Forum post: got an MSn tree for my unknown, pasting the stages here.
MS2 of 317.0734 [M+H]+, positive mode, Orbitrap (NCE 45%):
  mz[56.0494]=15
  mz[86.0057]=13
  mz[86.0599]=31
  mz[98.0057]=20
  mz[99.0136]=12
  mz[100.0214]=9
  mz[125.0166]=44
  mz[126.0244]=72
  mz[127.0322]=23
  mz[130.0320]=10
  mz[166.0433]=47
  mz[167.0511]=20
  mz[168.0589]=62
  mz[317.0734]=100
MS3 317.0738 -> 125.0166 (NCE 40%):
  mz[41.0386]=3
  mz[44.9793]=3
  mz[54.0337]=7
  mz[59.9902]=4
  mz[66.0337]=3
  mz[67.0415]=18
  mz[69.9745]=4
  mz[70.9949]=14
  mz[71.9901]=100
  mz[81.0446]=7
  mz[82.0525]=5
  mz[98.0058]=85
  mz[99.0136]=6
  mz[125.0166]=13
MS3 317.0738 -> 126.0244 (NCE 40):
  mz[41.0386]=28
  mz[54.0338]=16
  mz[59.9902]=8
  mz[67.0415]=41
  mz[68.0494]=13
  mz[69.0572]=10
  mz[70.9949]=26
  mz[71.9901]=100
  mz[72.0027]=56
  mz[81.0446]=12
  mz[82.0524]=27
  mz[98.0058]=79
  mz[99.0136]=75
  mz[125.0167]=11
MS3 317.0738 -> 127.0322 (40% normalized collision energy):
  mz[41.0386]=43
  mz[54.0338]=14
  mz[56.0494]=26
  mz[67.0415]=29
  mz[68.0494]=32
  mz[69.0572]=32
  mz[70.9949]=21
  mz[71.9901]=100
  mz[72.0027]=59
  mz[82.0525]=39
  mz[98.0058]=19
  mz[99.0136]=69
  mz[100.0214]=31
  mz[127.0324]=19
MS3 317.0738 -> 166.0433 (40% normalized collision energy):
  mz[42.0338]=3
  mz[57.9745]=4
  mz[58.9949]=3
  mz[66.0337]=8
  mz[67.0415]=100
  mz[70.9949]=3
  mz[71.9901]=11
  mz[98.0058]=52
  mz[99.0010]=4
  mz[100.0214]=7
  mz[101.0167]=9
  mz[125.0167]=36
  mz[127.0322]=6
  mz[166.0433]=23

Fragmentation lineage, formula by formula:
C11H17N4O3S2+ -(C4H9NO3S)-> C7H8N3S+
{"formula": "C11H16N4O3S2", "name": "4-({6-ETHYL-2-METHYLIMIDAZO[2,1-B][1,3,4]THIADIAZOL-5-YL}SULFONYL)MORPHOLINE", "smiles": "CCc1nc2sc(C)nn2c1S(=O)(=O)N1CCOCC1"}
